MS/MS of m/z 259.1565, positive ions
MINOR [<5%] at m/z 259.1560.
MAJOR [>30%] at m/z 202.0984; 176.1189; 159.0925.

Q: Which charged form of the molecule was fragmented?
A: [M+H]+
Q: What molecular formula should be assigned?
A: C14H18N4O
Q: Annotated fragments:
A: 202.0984 C11H12N3O+, 176.1189 C10H14N3+, 159.0925 C10H11N2+
Q: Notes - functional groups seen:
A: urea, benzene ring, pyrazole
Q: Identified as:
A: 3-cyclopropyl-1-[2-(1-methyl-1H-indazol-3-yl)ethyl]urea
Q: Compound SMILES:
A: Cn1nc(CCNC(=O)NC2CC2)c2ccccc21
Q: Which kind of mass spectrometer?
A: Bruker timsTOF Pro 2
Q: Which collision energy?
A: 20 eV
